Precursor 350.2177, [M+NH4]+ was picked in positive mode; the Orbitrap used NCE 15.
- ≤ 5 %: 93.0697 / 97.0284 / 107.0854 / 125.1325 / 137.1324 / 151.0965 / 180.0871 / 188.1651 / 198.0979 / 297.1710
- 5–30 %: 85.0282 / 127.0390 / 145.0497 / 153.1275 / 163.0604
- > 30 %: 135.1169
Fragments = 153.1275 C10H17O+, 145.0497 C6H9O4+, 135.1169 C10H15+
Formula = C16H28O7
Groups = alcohol; glycoside
Smiles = CC(C)C1(OC2OC(CO)C(O)C(O)C2O)CC=C(CO)CC1
